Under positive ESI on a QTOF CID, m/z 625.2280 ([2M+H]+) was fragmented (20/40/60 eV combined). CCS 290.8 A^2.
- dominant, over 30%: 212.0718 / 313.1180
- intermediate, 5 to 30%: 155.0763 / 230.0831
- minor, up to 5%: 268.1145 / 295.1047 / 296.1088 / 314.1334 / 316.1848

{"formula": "C17H16N2O4", "fragments": "313.1180 C17H17N2O4+; 212.0718 C13H10NO2+", "smiles": "O=C(NC1(C(=O)O)CC1)c1cccc(OCc2cccnc2)c1", "name": "1-{3-[(pyridin-3-yl)methoxy]benzamido}cyclopropane-1-carboxylic acid"}
